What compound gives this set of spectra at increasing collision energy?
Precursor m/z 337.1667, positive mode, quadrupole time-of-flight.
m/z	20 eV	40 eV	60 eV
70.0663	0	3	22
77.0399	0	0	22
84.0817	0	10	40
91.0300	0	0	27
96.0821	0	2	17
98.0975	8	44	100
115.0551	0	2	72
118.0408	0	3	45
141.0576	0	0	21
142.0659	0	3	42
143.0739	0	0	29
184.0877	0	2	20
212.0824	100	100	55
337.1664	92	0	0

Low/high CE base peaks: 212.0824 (C12H10N3O+) / 98.0975 (C6H12N+).
Ion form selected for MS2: [M+H]+
Best-fit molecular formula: C19H20N4O2
Translate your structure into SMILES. CN1CCCC(c2nc(-c3ccc(Oc4ccccc4)nc3)no2)C1
